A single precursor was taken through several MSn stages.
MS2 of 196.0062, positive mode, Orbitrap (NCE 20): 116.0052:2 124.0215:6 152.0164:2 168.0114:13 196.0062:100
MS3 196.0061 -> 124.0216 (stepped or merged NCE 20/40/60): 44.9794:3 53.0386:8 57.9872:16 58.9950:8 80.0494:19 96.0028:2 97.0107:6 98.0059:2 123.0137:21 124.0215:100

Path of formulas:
C8H6NO3S+ -(C2O3)-> C6H6NS+
1. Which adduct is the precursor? [M+H]+
2. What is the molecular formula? C8H5NO3S
3. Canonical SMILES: O=C(O)c1cnc(-c2ccoc2)s1
